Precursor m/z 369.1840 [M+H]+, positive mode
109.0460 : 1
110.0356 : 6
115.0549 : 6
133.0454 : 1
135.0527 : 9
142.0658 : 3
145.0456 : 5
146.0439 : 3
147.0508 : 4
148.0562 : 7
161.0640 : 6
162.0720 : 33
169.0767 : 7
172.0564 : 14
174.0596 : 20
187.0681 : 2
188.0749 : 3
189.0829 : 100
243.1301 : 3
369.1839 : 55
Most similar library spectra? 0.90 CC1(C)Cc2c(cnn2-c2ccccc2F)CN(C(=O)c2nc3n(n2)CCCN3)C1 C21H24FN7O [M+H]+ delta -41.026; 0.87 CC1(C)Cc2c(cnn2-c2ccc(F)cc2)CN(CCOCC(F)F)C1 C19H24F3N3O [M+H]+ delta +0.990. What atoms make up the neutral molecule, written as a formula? C19H21FN6O. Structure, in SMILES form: Cn1cnc(C(=O)N2Cc3cnn(-c4ccc(F)cc4)c3CC(C)(C)C2)n1. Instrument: Bruker timsTOF Pro 2. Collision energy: stepped 20/40/60 eV. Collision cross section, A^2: 186.5.
